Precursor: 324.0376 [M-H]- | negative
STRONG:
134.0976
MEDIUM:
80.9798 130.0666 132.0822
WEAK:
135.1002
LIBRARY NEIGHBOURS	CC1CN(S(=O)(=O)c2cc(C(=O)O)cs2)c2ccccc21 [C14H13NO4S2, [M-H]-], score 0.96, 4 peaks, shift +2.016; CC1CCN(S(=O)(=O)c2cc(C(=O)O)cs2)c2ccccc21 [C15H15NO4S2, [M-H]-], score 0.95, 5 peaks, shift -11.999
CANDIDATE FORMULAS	C14H15NO4S2 (+1.9 ppm), C15H11N5S2 (-2.2 ppm), C13H18Cl2FNOS (-6.6 ppm); 84 CHNOPSFCl formulas within 10 ppm
FORMULA	C14H15NO4S2
FRAGMENTS	134.0976 C9H12N-; 132.0822 C9H10N-; 80.9798 C4HS-
GROUPS	carboxylic acid, aniline nitrogen, sulfonamide, benzene ring, thiophene
NAME	5-[(2,3-dimethylphenyl)(methyl)sulfamoyl]thiophene-3-carboxylic acid
SMILES	C(=O)(O)c1csc(S(=O)(=O)N(C)c2cccc(C)c2C)c1
INSTRUMENT	Bruker timsTOF Pro 2
COLLISION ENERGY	60 eV
CCS	185.8
